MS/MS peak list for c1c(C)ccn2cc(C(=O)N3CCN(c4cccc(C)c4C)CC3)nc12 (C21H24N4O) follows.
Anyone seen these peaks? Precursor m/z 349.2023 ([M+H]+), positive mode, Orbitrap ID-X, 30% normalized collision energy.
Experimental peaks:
{349.202, 0.25} [C21H25N4O+]; {331.192, 0.04} [C21H23N4+]; {306.160, 0.16} [C19H20N3O+]; {228.113, 0.10} [C13H14N3O+]; {202.098, 1.00} [C11H12N3O+];
{159.056, 0.02} [C9H7N2O+]
